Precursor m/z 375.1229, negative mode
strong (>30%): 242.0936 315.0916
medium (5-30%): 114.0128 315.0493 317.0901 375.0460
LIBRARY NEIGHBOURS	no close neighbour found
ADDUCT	[M+Cl]-
FORMULA	C18H20N4O3
GROUPS	amide, methoxy, benzene ring
SMILES	CCn1cccc1-c1noc(CNC(=O)Cc2ccc(OC)cc2)n1
INSTRUMENT	Orbitrap ID-X
COLLISION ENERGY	merged NCE 15/20/60
